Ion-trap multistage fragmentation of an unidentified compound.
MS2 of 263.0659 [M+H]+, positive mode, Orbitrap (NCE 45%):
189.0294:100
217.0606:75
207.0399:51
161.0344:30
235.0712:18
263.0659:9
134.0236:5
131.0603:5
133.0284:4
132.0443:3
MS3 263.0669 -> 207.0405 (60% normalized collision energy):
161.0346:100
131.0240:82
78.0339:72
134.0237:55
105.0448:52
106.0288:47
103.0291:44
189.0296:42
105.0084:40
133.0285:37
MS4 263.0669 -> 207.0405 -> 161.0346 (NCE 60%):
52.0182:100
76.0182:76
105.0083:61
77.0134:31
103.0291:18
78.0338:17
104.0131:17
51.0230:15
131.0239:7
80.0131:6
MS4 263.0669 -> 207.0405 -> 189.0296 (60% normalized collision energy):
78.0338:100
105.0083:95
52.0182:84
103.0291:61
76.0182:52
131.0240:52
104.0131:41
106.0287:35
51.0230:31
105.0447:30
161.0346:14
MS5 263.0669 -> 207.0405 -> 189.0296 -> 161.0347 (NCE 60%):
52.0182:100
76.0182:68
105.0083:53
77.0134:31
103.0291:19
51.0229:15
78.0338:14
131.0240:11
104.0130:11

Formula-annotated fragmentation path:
C12H11N2O5+ -(C3H4O)-> C9H7N2O4+ -(CH2O2)-> C8H5N2O2+
C12H11N2O5+ -(C3H4O)-> C9H7N2O4+ -(H2O)-> C9H5N2O3+ -(CO)-> C8H5N2O2+
formula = C12H10N2O5
smiles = CCn1nc(C(=O)O)c(=O)c2cc3c(cc21)OCO3
name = cinoxacin
